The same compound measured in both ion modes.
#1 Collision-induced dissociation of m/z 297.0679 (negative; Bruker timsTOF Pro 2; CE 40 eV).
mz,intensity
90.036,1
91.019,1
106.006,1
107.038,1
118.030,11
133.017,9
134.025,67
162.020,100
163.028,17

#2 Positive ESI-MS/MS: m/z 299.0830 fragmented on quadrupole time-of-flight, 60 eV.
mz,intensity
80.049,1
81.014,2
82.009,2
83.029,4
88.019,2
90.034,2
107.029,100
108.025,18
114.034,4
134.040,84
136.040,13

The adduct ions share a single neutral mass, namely 298.0752 from 297.0679 as [M-H]-, 298.0757 from 299.0830 as [M+H]+.
Which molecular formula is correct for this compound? C16H11FN2O3. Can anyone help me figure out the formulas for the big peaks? from the [M+H]+ precursor, 134.040 C8H5FN+; 114.034 C8H4N+; 107.029 C7H4F+. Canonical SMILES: N#Cc1cc(COc2cccc3c2NC(=O)CO3)ccc1F.
